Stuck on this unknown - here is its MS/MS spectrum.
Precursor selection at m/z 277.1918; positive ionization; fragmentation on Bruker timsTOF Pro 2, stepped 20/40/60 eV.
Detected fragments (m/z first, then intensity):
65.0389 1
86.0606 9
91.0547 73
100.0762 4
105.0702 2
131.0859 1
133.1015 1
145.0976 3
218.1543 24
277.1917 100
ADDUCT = [M+H]+
FORMULA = C16H24N2O2
SMILES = CNC(=O)C1CN(CCCCc2ccccc2)CCO1
